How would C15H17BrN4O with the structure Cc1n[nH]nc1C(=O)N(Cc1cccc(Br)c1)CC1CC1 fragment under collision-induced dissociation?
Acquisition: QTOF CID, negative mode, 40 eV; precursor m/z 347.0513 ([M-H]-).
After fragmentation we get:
- HIGH (above 30% of base peak): 78.920 [Br-],212.072 [C11H8N4O-],347.052 [C15H16BrN4O-]
- MID (5-30%): 65.999,109.028 [C4H3N3O-],276.987 [C11H8BrN3O-]
- LOW (below 5%): 82.041 [C3H4N3-],110.035 [C4H4N3O-],125.071,149.048 [C6H5N4O-],177.077 [C8H9N4O-],291.997 [C11H9BrN4O-],293.006 [C11H10BrN4O-]
